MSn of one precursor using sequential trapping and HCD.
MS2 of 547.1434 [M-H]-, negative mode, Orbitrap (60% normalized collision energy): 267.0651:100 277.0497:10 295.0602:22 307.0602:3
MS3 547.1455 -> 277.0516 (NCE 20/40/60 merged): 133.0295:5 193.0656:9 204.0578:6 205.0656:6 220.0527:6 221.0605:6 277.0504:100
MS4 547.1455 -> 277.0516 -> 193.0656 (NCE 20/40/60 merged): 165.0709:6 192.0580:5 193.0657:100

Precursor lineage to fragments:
C26H27O13- -(C9H18O9)-> C17H9O4- -(C3O3)-> C14H9O-
formula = C26H28O13
class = Phenylpropanoids and polyketides / Isoflavonoids
smiles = O=c1c(-c2ccc(O)cc2)coc2c(C3OC(COC4OCC(O)C(O)C4O)C(O)C(O)C3O)c(O)ccc12
name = Puerarin 6''-O-xyloside
